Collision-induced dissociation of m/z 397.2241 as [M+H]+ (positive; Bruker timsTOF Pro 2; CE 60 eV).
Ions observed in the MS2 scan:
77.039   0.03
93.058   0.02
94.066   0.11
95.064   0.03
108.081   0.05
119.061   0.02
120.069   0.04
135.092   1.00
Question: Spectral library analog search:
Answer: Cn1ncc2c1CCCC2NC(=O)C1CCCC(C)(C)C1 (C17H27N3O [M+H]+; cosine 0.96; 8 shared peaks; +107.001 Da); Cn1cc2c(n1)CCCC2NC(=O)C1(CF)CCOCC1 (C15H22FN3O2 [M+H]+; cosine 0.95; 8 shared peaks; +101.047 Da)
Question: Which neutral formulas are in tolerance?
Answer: C22H28N4O3 (+1.7 ppm), C10H28F4N10S (+3.3 ppm), C12H26F6N8 (-4.1 ppm), C12H29ClF4N8 (+7.2 ppm); 63 CHNOPSFCl formulas within 10 ppm
Question: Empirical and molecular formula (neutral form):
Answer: C22H28N4O3
Question: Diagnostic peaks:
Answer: 77.039 = phenyl
Question: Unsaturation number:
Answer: 11
Question: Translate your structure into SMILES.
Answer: Cn1cc2c(n1)CCCC2NC(=O)C1CCN(C(=O)COc2ccccc2)CC1
